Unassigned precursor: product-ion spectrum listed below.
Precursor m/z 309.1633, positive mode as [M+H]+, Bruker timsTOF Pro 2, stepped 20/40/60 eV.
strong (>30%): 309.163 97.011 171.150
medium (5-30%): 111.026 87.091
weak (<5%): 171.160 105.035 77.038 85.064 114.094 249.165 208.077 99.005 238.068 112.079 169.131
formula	C16H24N2O2S
groups	amide, tertiary amine, piperazine, thiophene
smiles	O=C(CCc1ccsc1)N1CCN(CC2CCCO2)CC1
